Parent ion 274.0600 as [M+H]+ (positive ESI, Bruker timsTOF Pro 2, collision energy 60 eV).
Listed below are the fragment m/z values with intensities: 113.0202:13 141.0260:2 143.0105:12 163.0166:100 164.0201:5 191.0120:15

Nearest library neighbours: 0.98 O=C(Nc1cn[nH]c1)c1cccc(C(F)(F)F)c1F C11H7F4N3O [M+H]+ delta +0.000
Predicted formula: C11H7F4N3O
Resolved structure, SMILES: O=C(Nc1cc[nH]n1)c1cccc(C(F)(F)F)c1F
